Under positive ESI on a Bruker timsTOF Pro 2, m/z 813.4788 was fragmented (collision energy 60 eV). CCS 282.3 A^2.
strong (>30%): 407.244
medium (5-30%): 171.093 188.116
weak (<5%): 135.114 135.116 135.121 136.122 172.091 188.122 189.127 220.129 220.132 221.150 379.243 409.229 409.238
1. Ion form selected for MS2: [2M+H]+
2. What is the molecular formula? C24H30N4O2
3. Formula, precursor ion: C48H61N8O4+
4. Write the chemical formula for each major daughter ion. 407.244 C24H31N4O2+; 171.093 C11H11N2+
5. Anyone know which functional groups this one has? amide, benzene ring, imidazole
6. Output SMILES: C12CC3CC(C1)CC(C(=O)NCC(=O)NC(C)c1ccc(-n4ccnc4)cc1)(C2)C3
